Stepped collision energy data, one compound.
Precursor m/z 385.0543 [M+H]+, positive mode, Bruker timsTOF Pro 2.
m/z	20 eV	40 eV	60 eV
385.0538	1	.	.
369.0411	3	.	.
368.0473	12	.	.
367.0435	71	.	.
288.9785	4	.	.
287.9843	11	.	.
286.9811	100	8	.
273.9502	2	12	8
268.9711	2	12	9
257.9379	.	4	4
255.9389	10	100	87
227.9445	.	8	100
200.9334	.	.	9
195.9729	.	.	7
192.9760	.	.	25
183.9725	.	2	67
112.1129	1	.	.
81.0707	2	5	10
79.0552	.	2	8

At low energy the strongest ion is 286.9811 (C11H9Cl2N2OS+), but at high energy 227.9445 (C9H4Cl2NS+) outgrows it.
Base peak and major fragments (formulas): 367.0435 C17H17Cl2N2OS+, 286.9811 C11H9Cl2N2OS+, 268.9711 C11H7Cl2N2S+, 255.9389 C10H4Cl2NOS+, 227.9445 C9H4Cl2NS+, 192.9760 C9H4ClNS+. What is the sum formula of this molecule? C17H18Cl2N2O2S. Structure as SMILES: CN(CC1(O)CCCC1)C(=O)c1csc(-c2ccc(Cl)c(Cl)c2)n1.
